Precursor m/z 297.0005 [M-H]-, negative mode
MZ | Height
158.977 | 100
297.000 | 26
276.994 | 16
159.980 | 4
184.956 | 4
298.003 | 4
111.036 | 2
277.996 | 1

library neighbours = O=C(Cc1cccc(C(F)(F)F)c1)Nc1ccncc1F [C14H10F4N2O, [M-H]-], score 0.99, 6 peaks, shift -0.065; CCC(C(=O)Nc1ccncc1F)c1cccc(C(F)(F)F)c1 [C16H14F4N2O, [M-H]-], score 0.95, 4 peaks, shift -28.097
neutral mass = 298.0076
formula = C13H9Cl2FN2O
precursor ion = C13H8Cl2FN2O-
fragments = 276.994 C13H7Cl2N2O-; 184.956 C8H3Cl2O-; 158.977 C7H5Cl2-
smiles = N(C(=O)Cc1ccc(Cl)c(Cl)c1)c1ccncc1F
instrument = Bruker timsTOF Pro 2
collision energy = 20/40/60 eV combined
ccs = 164.5
